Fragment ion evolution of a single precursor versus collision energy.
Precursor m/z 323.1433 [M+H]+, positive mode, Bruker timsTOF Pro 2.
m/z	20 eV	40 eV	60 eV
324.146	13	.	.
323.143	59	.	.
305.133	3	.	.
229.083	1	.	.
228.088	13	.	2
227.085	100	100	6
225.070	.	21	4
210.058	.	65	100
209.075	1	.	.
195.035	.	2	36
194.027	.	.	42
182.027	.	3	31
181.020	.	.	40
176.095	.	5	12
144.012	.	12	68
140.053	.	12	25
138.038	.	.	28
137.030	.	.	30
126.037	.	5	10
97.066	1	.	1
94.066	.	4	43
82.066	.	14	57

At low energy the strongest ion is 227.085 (C10H15N2O2S+), but at high energy 210.058 (C10H12NO2S+) outgrows it.
Q: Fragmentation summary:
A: 227.085 C10H15N2O2S+; 225.070 C10H13N2O2S+; 210.058 C10H12NO2S+; 195.035 C9H9NO2S+; 194.027 C9H8NO2S+; 182.027 C8H8NO2S+; 181.020 C8H7NO2S+; 144.012 C5H6NO2S+
Q: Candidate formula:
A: C16H22N2O3S
Q: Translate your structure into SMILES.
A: c1(C(=O)O)sc(C2CCN(C(=O)CC3CCC3)CC2)nc1C
